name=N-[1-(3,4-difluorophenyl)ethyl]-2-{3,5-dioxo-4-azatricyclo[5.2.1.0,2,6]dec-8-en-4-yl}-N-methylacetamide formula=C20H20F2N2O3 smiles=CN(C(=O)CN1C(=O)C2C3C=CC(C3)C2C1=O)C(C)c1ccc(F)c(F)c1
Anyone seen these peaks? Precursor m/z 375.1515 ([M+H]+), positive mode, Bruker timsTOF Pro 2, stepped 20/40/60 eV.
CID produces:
169.0615   100%, 141.0518   80%, 235.1082   79%, 110.0245   68%, 101.0394   17%, 121.0458   10%, 151.0511   10%, 176.0712   6%
